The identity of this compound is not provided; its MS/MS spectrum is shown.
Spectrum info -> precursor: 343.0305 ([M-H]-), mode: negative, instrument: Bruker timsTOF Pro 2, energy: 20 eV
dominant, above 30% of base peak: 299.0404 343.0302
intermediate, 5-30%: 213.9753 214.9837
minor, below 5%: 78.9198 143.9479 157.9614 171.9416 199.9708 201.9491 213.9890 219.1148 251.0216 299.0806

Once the [M-H]- adduct is accounted for, M = 343.0305 + 1.0073 = 344.0378 Da.
The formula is C13H17BrN2O4 (+1.8 ppm, RDBE 6).
Here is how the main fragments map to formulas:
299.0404 C12H16BrN2O2-, loss of carbon dioxide (CO2)
219.1148 C12H15N2O2-, loss of CHBrO2
214.9837 C7H8BrN2O-, loss of C6H8O3
213.9753 C7H7BrN2O-, loss of C6H9O3
157.9614 C5H5BrN-, loss of C8H11NO4
78.9198 Br-, loss of C13H16N2O4; bromide
Which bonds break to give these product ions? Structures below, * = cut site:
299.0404 *CN(C(=O)c1cc(Br)cn1C)C1CCOCC1
219.1148 *CN(C(=O)c1cc(*)cn1C)C1CCOCC1
214.9837 *CN(*)C(=O)c1cc(Br)cn1C
213.9753 *CN(*)C(=O)c1cc(Br)cn1C
These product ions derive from Cn1cc(Br)cc1C(=O)N(CC(=O)O)C1CCOCC1, molecular formula C13H17BrN2O4.
